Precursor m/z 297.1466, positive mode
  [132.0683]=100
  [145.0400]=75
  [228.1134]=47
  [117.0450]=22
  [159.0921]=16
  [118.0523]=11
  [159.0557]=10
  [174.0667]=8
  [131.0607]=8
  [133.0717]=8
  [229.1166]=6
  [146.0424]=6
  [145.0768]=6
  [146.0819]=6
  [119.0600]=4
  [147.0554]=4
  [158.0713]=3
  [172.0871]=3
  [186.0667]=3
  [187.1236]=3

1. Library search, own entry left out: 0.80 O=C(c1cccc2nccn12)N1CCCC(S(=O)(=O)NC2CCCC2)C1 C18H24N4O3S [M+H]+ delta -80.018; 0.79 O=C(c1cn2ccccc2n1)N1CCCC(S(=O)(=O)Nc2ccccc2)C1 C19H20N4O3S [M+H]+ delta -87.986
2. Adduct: [M+H]+
3. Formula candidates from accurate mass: C12H25FN2OS2 (+0.3 ppm), C15H16N6O (+2.6 ppm), C15H24N2S2 (+4.2 ppm), C19H20O3 (-6.5 ppm); 32 CHNOPSFCl formulas within 10 ppm
4. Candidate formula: C15H16N6O
5. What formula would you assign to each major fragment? 228.1134 C13H14N3O+; 145.0400 C8H5N2O+; 117.0450 C7H5N2+
6. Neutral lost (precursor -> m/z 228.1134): C2H3N3
7. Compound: 1-{[(2S)-1-{imidazo[1,2-a]pyridine-6-carbonyl}pyrrolidin-2-yl]methyl}-1H-1,2,3-triazole
8. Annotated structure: c1cc2nccn2cc1C(=O)N1CCCC1Cn1ccnn1
9. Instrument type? Bruker timsTOF Pro 2
10. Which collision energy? 40 eV
